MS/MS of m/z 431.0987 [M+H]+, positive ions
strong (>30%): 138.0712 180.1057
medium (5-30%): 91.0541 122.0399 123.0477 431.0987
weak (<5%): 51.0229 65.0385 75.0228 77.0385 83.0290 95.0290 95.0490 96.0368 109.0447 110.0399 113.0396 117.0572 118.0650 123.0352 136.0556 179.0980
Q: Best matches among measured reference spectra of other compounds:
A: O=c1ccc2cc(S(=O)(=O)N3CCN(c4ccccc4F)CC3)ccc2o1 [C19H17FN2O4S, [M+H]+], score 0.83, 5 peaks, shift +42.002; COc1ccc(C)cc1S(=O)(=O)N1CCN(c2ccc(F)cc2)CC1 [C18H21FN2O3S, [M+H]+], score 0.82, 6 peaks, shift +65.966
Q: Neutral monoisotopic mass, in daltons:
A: 430.0918
Q: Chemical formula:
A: C22H20ClFN2O2S
Q: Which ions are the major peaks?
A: 138.0712 C8H9FN+, 122.0399 C7H5FN+, 117.0572 C8H7N+
Q: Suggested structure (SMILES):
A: O=S(=O)(c1ccc(-c2ccc(Cl)cc2)cc1)N1CCN(c2ccccc2F)CC1
Q: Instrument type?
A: Orbitrap ID-X, MSn scans merged into one pseudo-MS2
Q: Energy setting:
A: merged NCE 20/30/40/60
